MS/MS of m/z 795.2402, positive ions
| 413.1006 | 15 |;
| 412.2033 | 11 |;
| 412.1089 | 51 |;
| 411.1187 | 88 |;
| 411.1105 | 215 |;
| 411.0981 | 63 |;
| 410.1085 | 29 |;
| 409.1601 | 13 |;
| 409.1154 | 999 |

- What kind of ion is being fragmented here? [2M+Na]+
- Empirical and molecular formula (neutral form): C18H19ClN6O2
- Looking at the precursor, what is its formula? C36H38Cl2N12NaO4+
- Count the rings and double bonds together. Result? 12
- Instrument: Bruker timsTOF Pro 2
- CE: 20/40/60 eV combined
